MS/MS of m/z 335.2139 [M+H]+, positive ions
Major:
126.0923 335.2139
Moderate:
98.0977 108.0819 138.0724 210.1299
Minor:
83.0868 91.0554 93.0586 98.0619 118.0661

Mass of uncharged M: 334.2057
Give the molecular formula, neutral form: C19H27FN2O2
Key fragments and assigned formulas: 210.1299 C12H17FNO+, 126.0923 C7H12NO+, 98.0977 C6H12N+
SMILES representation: C1(C)CC(C(=O)N2CC(c3cccc(F)c3)OCC2(C)C)CCN1
Structure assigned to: 2-(3-fluorophenyl)-5,5-dimethyl-4-[(2S,4S)-2-methylpiperidine-4-carbonyl]morpholine
MS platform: Bruker timsTOF Pro 2
Energy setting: stepped 20/40/60 eV
Collision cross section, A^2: 178.8
